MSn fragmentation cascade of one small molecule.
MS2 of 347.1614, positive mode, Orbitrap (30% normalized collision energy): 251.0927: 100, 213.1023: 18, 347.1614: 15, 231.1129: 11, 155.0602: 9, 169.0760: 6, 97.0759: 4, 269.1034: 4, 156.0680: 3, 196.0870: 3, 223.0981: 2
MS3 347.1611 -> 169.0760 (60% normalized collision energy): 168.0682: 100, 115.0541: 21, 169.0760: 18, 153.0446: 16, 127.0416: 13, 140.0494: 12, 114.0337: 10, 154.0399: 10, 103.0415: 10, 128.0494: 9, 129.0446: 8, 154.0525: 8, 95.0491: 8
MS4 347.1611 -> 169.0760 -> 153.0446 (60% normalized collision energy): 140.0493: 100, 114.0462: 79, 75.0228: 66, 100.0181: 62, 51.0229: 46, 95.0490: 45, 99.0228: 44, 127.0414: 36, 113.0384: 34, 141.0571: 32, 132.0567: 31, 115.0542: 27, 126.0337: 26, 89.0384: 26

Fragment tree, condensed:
C19H19N6O+ -(C8H10N4O)-> C11H9N2+ -(CH4)-> C10H5N2+
{"adduct": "[M+H]+", "formula": "C19H18N6O", "smiles": "Cc1cc(C)n(Cc2cccc(C(=O)Nc3cn4cccnc4n3)c2)n1", "name": "3-[(3,5-dimethyl-1H-pyrazol-1-yl)methyl]-N-{imidazo[1,2-a]pyrimidin-2-yl}benzamide"}
